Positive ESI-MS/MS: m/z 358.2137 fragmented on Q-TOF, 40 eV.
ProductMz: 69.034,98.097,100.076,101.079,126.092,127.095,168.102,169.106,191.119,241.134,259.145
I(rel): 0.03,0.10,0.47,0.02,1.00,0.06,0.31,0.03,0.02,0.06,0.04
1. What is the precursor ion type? [M+H]+
2. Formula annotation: C20H27N3O3
3. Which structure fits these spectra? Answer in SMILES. C1CCN(c2cccc(NC(=O)CC(C)N3CCCCC3=O)c2)C(=O)C1
